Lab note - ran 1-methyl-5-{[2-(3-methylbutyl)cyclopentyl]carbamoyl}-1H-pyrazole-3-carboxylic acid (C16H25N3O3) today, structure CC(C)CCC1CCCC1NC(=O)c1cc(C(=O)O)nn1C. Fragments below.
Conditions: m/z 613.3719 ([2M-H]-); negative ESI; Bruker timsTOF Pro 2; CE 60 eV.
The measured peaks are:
Big peaks, >30%: 125.036 [C5H5N2O2-]
Mid-size peaks, 5-30%: 81.045 [C4H5N2-]; 97.040 [C4H5N2O-]; 235.182; 262.192 [C15H24N3O-]; 306.182 [C16H24N3O3-]
